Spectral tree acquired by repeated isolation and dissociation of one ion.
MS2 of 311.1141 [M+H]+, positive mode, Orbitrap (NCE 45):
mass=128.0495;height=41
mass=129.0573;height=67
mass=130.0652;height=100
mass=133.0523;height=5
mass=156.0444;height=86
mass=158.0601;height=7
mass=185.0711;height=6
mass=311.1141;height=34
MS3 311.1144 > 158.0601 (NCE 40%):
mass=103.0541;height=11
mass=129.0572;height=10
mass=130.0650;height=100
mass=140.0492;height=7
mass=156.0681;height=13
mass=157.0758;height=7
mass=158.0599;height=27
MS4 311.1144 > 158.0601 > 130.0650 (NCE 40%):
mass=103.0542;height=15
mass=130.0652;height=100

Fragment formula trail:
C16H15N4O3+ -(C6H7N3O2)-> C10H8NO+ -(CO)-> C9H8N+
1. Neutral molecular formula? C16H14N4O3
2. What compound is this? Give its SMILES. C(=O)(c1ccnc2ccccc12)N1CCN2C(=O)NC(=O)C2C1
